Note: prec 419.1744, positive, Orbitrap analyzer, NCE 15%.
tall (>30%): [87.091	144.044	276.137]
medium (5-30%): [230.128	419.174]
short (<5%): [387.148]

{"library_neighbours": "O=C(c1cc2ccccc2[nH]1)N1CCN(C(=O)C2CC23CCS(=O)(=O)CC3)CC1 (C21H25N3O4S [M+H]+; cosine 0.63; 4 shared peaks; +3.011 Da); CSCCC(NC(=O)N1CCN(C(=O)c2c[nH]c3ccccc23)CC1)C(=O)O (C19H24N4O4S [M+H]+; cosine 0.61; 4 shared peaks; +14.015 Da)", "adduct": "[M+H]+", "neutral_mass": "418.1675", "candidate_formulas": "C20H26N4O4S (-0.8 ppm), C15H27ClN8O2S (+1.2 ppm), C28H22N2O2 (-2.4 ppm), C16H19F5N8 (+4.4 ppm); 82 CHNOPSFCl formulas within 5 ppm", "formula": "C20H26N4O4S", "smiles": "COC(=O)C(CCSC)NC(=O)N1CCN(C(=O)c2c[nH]c3ccccc23)CC1"}
